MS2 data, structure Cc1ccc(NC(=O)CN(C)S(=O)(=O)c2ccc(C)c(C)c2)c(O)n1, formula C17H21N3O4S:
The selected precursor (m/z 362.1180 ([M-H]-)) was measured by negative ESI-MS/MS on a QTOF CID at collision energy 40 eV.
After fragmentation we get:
63.9628|35 (O2S-) / 105.0712|206 (C8H9-) / 121.0660|31 /
123.0563|220 (C6H7N2O-) / 169.0330|1000 (C8H9O2S-) / 192.0781|20 (C9H10N3O2-)
Collision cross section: 176.3
